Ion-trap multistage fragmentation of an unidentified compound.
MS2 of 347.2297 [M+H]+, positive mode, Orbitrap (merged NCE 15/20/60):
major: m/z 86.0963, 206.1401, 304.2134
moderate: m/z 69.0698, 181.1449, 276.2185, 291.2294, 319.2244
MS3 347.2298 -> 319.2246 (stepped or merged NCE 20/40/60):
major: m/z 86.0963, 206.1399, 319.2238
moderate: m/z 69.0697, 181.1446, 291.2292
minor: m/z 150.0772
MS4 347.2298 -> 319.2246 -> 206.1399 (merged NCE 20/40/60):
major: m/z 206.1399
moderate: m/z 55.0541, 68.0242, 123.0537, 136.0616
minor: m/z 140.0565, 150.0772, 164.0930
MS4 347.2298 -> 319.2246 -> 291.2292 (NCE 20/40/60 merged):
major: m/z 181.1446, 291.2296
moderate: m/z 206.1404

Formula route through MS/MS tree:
C16H27N8O+ -(N2)-> C16H27N6O+ -(CO)-> C15H27N6+
{"formula": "C16H26N8O", "smiles": "CCC(C)C(C(=O)Nc1n[nH]c(CCC2CCCC2)n1)n1cnnn1"}
